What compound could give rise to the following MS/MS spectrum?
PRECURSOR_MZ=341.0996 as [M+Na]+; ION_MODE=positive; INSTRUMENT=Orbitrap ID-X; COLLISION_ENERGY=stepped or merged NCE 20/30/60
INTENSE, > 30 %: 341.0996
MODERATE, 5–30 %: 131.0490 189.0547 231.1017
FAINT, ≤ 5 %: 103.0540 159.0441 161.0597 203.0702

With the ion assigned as [M+Na]+, the free molecule has mass 341.0996 - 22.9892 = 318.1104.
5 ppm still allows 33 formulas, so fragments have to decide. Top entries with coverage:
C17H18O6 +0.1 ppm, 100%
C18H14N4O2 -4.1 ppm, 100%
C9H16FN8O2P -4.4 ppm, 100%
Rather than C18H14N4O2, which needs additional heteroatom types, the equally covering C17H18O6 is selected (+0.1 ppm, RDBE 9).
Major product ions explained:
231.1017 C14H15O3+, loss of C3H3NaO3
189.0547 C11H9O3+, loss of C6H9NaO3
131.0490 C9H7O+, loss of C8H11NaO5
Fragment-to-structure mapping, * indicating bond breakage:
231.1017 *c1ccc2ccc(=O)oc2c1C(*)C(=O)C(C)C
189.0547 *C(*)c1c(OC)ccc2ccc(=O)oc12
Name: Hainanmurpanin; Formula: C17H18O6; SMILES: c12ccc(OC)c(C(OC(C)=O)C(=O)C(C)C)c1oc(=O)cc2
To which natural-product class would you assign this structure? Shikimates and Phenylpropanoids > Coumarins
